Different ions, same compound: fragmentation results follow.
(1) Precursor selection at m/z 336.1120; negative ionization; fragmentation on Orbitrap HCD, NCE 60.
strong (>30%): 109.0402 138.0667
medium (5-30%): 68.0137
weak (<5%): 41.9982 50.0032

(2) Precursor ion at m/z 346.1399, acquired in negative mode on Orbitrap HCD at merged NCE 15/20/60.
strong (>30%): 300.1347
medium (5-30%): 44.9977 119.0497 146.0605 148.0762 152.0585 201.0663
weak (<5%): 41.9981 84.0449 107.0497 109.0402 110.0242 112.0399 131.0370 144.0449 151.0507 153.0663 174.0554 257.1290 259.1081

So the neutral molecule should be 301.1426 from 336.1120 as [M+Cl]-, 301.1417 from 346.1399 as [M+HCOO]-.
Q: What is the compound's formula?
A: C16H19N3O3
Q: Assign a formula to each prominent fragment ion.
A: from the [M+Cl]- precursor, 138.0667 C6H8N3O-; 109.0402 C5H5N2O-; 68.0137 C3H2NO-; 50.0032 C3N-
Q: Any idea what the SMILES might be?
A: CCc1onc(C)c1NC(=O)N1CCc2ccc(O)cc2C1
